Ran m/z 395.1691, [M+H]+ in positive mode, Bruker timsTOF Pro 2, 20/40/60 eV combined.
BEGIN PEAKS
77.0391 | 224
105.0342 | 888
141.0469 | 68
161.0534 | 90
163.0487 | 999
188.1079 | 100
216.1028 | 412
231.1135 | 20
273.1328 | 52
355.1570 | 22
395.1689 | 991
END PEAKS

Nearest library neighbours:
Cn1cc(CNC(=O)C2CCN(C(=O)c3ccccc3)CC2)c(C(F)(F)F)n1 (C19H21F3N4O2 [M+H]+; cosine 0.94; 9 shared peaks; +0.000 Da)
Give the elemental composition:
C19H21F3N4O2
Contained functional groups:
amide, benzene ring, piperidine, pyrazole, trifluoromethyl
Structure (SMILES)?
Cn1cc(CNC(=O)C2CCCN(C(=O)c3ccccc3)C2)c(C(F)(F)F)n1
